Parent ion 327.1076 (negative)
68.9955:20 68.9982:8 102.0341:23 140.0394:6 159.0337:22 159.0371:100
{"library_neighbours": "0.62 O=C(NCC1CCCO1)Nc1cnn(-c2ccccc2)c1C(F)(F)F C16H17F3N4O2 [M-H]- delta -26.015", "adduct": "[M-H]-", "neutral_mass": "328.1147", "formula": "C14H15F3N4O2", "fragments": "68.9982 C3HO2-, 68.9955 CF3-", "groups": "alcohol; urea; benzene ring; pyrazole; trifluoromethyl", "smiles": "CC(CO)NC(=O)Nc1cnn(-c2ccccc2)c1C(F)(F)F", "instrument": "Bruker timsTOF Pro 2", "collision_energy": "60 eV", "ccs": "174.0"}
